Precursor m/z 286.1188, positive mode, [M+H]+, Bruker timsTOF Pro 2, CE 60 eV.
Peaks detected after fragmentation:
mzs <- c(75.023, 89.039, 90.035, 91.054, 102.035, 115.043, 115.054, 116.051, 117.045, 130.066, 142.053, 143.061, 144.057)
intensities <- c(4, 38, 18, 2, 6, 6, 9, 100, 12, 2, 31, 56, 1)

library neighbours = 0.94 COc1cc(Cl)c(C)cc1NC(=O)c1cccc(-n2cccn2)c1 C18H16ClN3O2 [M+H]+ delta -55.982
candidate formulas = C15H15N3O3 (+0.6 ppm), C13H17F2N3S (+1.4 ppm), C8H15N9OS (-1.8 ppm), C12H16FN3O4 (-3.4 ppm), C15H18ClF2N (+6.8 ppm); 29 CHNOPSFCl formulas within 10 ppm
formula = C15H15N3O3
precursor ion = C15H16N3O3+
groups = carboxylic acid; amide; benzene ring; pyrrolidine; pyrazole
name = 1-[3-(1H-pyrazol-1-yl)benzoyl]pyrrolidine-2-carboxylic acid
smiles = O=C(O)C1CCCN1C(=O)c1cccc(-n2cccn2)c1
